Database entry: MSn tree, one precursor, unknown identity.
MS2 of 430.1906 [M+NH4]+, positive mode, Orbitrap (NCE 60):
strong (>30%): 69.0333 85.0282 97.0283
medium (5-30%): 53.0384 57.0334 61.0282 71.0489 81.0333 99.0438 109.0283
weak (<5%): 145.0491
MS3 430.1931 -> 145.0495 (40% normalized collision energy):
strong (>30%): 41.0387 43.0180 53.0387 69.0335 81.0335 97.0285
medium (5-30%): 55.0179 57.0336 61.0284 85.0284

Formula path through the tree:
C16H32NO12+ -(C10H23NO8)-> C6H9O4+
Which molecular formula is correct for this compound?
C16H28O12
Is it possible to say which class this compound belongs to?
Organooxygen compounds / Carbohydrates and carbohydrate conjugates
Compound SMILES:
CC(C)C(=O)OC1C(O)C(CO)OC(OC2OC(CO)C(O)C(O)C2O)C1O
